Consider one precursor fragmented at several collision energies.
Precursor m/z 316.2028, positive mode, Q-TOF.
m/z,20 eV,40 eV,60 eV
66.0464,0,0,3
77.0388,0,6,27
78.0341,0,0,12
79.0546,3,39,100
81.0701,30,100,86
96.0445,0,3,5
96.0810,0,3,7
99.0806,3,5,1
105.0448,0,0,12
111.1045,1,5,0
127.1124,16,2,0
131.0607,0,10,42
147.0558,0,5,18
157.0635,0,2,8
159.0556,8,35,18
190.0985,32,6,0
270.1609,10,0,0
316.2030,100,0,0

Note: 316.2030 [C18H26N3O2+] is the top peak at low CE, replaced by 79.0546 [C6H7+] once the energy is high.
ADDUCT	[M+H]+
FORMULA	C18H25N3O2
SMILES	CCOC1CC(N(C)Cc2cc(=O)n3ccccc3n2)C1(C)C
